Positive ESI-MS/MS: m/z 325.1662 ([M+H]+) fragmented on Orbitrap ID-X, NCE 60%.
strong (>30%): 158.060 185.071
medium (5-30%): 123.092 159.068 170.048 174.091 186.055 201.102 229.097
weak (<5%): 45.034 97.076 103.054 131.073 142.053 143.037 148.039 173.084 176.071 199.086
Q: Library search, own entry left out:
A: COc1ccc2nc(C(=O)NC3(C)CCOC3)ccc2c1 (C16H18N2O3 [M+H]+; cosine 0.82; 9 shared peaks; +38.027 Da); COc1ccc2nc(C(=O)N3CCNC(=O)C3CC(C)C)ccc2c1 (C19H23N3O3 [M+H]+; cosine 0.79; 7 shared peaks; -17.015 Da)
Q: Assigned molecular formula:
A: C18H20N4O2
Q: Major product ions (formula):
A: 186.055 C11H8NO2+; 185.071 C11H9N2O+; 158.060 C10H8NO+
Q: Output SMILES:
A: O(C)c1ccc2nccc(C(=O)NCCn3nc(C)cc3C)c2c1
